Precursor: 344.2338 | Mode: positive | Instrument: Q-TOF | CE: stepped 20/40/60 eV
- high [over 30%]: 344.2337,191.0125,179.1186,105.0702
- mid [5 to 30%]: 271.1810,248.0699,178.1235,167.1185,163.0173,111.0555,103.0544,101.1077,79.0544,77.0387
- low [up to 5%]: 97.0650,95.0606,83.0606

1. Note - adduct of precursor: [M+H]+
2. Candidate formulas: C13H29N9S (-0.4 ppm), C20H29N3O2 (+1.6 ppm), C18H34NO3P (-3.2 ppm); 21 CHNOPSFCl formulas within 10 ppm
3. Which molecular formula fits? C20H29N3O2
4. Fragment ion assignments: 179.1186 C10H15N2O+; 178.1235 C11H16NO+; 167.1185 C9H15N2O+; 105.0702 C8H9+; 79.0544 C6H7+
5. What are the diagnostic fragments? 77.0387 = phenyl
6. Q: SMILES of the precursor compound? Cc1ccc(CN(CCO)CC2CCCOC2c2nccn2C)cc1
7. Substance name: 2-({[(2R,3S)-2-(1-methyl-1H-imidazol-2-yl)oxan-3-yl]methyl}[(4-methylphenyl)methyl]amino)ethan-1-ol
